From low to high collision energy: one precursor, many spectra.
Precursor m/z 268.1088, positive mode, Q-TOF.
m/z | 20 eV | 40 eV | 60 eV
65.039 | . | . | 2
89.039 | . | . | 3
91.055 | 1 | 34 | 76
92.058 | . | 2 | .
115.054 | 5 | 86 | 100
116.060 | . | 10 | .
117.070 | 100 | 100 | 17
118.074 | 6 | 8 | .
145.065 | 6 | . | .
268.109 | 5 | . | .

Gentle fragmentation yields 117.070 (C9H9+) as the main ion, while stronger fragmentation makes 115.054 (C9H7+) the main ion.
adduct: [M+H]+
fragments: 117.070 C9H9+; 115.054 C9H7+; 91.055 C7H7+
formula: C15H13N3O2
smiles: Cc1ocnc1-c1noc(C2(c3ccccc3)CC2)n1
